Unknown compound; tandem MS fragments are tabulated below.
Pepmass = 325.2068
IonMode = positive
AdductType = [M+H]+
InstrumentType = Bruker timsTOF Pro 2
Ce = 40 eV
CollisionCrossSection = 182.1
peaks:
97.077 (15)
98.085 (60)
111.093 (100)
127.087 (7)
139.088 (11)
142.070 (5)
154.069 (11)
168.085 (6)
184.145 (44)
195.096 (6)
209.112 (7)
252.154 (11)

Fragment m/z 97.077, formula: C5H9N2+
Formula: C16H28N4OS
What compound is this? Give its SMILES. CN(C)C(=O)CN1CCN(Cc2nc(C(C)(C)C)cs2)CC1
